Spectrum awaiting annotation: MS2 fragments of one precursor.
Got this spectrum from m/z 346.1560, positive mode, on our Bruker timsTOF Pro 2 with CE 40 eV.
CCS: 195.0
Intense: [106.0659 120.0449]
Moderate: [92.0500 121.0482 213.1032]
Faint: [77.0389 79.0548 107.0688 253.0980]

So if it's [M+H]+, the molecule itself is 346.1560 - 1.0073 = 345.1487 Da.
Accurate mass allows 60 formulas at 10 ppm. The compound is C21H19N3O2 (+2.9 ppm, 14 rings plus double bonds).
Going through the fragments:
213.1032 C13H13N2O+, loss of C8H7NO
120.0449 C7H6NO+, loss of C14H14N2O
106.0659 C7H8N+, loss of C14H12N2O2
92.0500 C6H6N+, loss of C15H14N2O2
77.0389 C6H5+, loss of C15H15N3O2; phenyl
Fragment-to-structure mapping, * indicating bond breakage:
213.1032 *Nc1ccc(C(=O)Nc2ccccc2)cc1
120.0449 *C(=O)Nc1ccccc1
106.0659 *CNc1ccccc1
So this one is N-phenyl-4-[2-(phenylamino)acetamido]benzamide, C21H19N3O2, with SMILES O=C(CNc1ccccc1)Nc1ccc(C(=O)Nc2ccccc2)cc1.
